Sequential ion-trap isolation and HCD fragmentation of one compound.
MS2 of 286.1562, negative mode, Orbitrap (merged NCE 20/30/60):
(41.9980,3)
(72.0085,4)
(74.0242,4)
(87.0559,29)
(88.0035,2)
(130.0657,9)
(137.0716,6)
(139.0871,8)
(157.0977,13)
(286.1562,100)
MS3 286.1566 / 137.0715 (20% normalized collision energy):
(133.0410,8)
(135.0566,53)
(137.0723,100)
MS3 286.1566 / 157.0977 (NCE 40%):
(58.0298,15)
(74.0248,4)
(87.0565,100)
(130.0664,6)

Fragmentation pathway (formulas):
C16H20N3O2-, minus C9H11NO gives C7H9N2O-
C16H20N3O2-, minus C9H7N gives C7H13N2O2-
- Identify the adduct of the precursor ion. [M-H]-
- Assigned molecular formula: C16H21N3O2
- Suggested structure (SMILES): NC(Cc1c[nH]c2ccccc12)C(=O)N1CCCC(O)C1
